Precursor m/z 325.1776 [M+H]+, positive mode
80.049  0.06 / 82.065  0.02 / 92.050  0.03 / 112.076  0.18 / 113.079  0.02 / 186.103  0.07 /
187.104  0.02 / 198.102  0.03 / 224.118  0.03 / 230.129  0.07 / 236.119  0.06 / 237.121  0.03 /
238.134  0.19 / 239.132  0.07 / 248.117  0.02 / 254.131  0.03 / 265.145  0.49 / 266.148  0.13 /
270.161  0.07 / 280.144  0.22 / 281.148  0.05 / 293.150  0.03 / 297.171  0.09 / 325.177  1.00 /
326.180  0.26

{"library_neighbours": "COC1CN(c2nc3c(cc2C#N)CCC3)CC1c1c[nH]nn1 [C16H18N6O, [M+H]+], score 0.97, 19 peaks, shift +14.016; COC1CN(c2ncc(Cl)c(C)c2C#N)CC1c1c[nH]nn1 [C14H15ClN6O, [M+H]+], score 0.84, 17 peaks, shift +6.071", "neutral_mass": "324.1699", "candidate_formulas": "C19H23F3O (+0.7 ppm), C17H20N6O (+1.4 ppm), C16H33ClS2 (-2.8 ppm), C17H28N2S2 (+2.9 ppm), C16H30ClFOS (+4.1 ppm); 35 CHNOPSFCl formulas within 10 ppm", "formula": "C17H20N6O", "precursor_ion": "C17H21N6O+", "fragments": "238.134 C15H16N3+, 236.119 C15H14N3+, 230.129 C13H16N3O+, 186.103 C11H12N3+, 80.049 C5H6N+", "rdbe": "11", "smiles": "COC1CN(c2nc3c(cc2C#N)CCCC3)CC1c1c[nH]nn1", "instrument": "Bruker timsTOF Pro 2", "collision_energy": "20 eV", "ccs": "176.9"}
